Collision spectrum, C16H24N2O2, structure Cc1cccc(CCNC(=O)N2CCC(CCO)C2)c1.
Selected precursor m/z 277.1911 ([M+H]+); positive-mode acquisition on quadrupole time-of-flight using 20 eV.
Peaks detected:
> 30 %: m/z 116.1074 [C6H14NO+] 142.0868 [C7H12NO2+] 277.1918 [C16H25N2O2+]
5–30 %: m/z 99.0808 [C6H11O+]
≤ 5 %: m/z 81.0694 [C6H9+] 98.0967 [C6H12N+] 114.0914 [C6H12NO+] 119.0855 [C9H11+]
CCS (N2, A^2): 165.0
